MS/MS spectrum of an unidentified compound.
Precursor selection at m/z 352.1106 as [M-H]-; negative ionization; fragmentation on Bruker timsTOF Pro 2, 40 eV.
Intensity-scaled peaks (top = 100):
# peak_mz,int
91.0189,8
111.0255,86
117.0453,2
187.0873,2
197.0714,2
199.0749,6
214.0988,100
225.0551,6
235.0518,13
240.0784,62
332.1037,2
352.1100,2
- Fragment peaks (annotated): 240.0784 C13H10N3O2-; 214.0988 C12H12N3O-; 111.0255 C6H4FO-
- Neutral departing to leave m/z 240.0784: C6H5FO
- Molecular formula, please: C19H16FN3O3
- Calc. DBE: 13
- Any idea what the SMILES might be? CCc1cc(=O)[nH]c(-c2cccc(NC(=O)c3ccc(O)cc3F)c2)n1
